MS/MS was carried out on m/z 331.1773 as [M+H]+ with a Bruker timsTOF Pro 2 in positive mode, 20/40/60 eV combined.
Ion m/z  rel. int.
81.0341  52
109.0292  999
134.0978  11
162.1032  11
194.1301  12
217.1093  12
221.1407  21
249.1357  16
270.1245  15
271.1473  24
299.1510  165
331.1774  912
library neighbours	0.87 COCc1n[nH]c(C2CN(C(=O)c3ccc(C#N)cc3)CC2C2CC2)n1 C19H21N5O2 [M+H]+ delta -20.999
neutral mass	330.1692
formula	C17H22N4O3
fragments	299.1510 C16H19N4O2+, 109.0292 C6H5O2+, 81.0341 C5H5O+
smiles	COCc1n[nH]c(C2CN(C(=O)c3coc(C)c3)CC2C2CC2)n1
name	5-[(3R,4R)-4-cyclopropyl-1-(5-methylfuran-3-carbonyl)pyrrolidin-3-yl]-3-(methoxymethyl)-1H-1,2,4-triazole
